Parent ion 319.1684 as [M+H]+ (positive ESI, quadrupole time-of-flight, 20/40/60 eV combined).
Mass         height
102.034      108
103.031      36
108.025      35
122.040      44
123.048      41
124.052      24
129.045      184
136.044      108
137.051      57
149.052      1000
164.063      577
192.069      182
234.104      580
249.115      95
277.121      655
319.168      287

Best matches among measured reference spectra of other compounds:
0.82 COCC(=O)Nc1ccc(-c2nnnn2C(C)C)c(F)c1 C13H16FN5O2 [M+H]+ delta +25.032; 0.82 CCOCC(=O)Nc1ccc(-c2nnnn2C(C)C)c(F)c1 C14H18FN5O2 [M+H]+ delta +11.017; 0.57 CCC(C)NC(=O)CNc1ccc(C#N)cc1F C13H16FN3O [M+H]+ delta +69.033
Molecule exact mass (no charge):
318.1604
Suggest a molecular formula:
C15H19FN6O
Formula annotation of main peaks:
277.121 C12H14FN6O+, 192.069 C8H7FN5+, 149.052 C8H6FN2+, 136.044 C7H5FN2+, 102.034 C7H4N+
Annotated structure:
CC(C)n1nnnc1-c1ccc(NCC(=O)NC2CC2)cc1F
